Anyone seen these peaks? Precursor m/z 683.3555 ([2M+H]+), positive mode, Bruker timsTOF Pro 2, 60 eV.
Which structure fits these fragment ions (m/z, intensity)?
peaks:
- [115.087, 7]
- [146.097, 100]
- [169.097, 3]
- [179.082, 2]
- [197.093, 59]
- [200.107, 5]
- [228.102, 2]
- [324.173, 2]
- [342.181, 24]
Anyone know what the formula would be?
C19H23N3O3
In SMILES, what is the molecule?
O=C(NC1CCCNC1=O)C1CC(=O)N(c2ccc3c(c2)CCC3)C1
